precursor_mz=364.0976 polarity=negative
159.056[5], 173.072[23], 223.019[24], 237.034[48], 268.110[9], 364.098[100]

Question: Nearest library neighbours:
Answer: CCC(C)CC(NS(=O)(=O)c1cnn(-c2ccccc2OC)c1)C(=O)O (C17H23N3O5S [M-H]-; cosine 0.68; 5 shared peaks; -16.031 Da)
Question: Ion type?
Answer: [M-H]-
Question: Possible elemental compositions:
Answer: C16H19N3O5S (+0.9 ppm), C10H24ClN3O7S (+6.9 ppm), C18H17F2NO5 (-7.1 ppm); 108 CHNOPSFCl formulas within 10 ppm
Question: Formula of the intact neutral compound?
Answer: C16H19N3O5S
Question: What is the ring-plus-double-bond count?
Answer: 9
Question: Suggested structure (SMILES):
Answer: O=C(O)C1CCCCN1S(=O)(=O)c1cnn(-c2ccccc2OC)c1
Question: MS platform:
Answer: Bruker timsTOF Pro 2
Question: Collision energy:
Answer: 20 eV
Question: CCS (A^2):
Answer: 181.0
